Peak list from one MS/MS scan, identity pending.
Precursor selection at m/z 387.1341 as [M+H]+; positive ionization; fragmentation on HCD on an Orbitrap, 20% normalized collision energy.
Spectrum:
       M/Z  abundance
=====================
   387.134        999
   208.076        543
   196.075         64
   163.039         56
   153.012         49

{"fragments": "208.076 C14H10NO+; 196.075 C13H10NO+; 163.039 C9H7O3+", "formula": "C23H18N2O4", "smiles": "O=C(NCc1ccc(-c2nc3ccccc3o2)cc1)c1ccc2c(c1)OCCO2", "name": "N-[4-(1,3-benzoxazol-2-yl)benzyl]-2,3-dihydro-1,4-benzodioxine-6-carboxamide"}
